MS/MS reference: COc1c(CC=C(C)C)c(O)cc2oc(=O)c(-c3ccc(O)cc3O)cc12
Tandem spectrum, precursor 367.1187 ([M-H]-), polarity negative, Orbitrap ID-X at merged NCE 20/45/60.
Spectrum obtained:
{"x": [148.0162, 201.0187, 203.0707, 253.0495, 256.0367, 265.0496, 267.0291, 269.0446, 281.0444, 284.0315, 297.0391, 309.0392, 337.0703, 367.1167], "relInt": [0.03, 0.09, 0.05, 0.04, 0.04, 0.05, 0.02, 0.03, 0.06, 0.05, 0.17, 0.58, 0.04, 1.00], "ann": ["", "C11H5O4-", "", "C15H9O4-", "C14H8O5-", "C16H9O4-", "C15H7O5-", "C15H9O5-", "C16H9O5-", "C15H8O6-", "C16H9O6-", "", "C19H13O6-", "C21H19O6-"]}
